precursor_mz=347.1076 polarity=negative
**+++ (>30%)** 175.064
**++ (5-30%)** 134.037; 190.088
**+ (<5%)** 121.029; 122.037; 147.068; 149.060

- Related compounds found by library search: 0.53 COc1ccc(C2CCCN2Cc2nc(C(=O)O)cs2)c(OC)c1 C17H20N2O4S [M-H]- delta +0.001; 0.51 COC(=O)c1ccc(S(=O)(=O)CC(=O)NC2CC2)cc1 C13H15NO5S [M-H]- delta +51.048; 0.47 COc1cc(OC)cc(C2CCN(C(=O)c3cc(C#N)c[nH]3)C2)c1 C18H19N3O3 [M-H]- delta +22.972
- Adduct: [M-H]-
- Candidate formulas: C17H20N2O4S (+1.4 ppm), C18H16N6S (-2.4 ppm), C14H18F6O3 (-3.3 ppm); 92 CHNOPSFCl formulas within 10 ppm
- Proposed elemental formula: C17H20N2O4S
- Molecular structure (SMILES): COc1ccc(C2CCCN2Cc2nc(C(=O)O)cs2)cc1OC
- Instrument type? Bruker timsTOF Pro 2
- CE: 60 eV
- CCS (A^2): 185.4
